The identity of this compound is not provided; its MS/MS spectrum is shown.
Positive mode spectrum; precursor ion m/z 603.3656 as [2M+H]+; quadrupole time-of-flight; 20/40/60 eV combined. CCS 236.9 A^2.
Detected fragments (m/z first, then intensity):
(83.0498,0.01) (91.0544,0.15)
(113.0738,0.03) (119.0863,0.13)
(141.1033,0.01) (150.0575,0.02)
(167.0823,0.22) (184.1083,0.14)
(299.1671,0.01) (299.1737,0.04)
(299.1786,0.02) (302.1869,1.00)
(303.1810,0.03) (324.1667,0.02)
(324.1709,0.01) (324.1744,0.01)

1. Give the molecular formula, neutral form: C17H23N3O2
2. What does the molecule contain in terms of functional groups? lactam; urea; benzene ring; pyrrolidine
3. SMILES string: CCC(NC(=O)N1CCC2(CNC(=O)C2)C1)c1ccccc1
